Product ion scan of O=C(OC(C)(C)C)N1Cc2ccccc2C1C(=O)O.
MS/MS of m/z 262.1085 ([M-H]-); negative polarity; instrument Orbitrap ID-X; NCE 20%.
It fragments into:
5-30% | 144.0448 154.0503 218.1188
30-100% | 73.0652 116.0499
